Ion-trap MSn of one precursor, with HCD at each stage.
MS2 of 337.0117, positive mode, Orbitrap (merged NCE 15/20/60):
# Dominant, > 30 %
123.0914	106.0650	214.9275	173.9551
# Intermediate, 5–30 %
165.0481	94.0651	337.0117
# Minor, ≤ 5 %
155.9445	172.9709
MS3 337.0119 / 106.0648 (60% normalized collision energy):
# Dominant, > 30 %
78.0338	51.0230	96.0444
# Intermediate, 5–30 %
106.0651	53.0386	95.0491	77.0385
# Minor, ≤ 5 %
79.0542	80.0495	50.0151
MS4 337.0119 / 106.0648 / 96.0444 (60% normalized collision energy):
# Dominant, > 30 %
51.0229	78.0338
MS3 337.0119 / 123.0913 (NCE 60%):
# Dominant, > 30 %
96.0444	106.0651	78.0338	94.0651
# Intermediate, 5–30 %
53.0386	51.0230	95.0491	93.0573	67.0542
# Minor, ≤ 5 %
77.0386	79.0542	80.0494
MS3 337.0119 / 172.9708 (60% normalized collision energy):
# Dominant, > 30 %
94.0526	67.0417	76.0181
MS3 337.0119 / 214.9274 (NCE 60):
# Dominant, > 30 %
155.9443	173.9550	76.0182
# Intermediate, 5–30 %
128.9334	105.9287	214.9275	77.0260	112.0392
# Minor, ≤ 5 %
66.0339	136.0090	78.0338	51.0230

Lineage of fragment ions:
C13H14BrN4S+, minus C6H6BrN3S gives C7H8N+
C13H14BrN4S+, minus C8H8N2S gives C5H6BrN2+
C13H14BrN4S+, minus C7H10N2 gives C6H4BrN2S+
Adduct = [M+H]+
Formula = C13H13BrN4S
Smiles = SC(=NCCc1ccccn1)Nc1ccc(Br)cn1
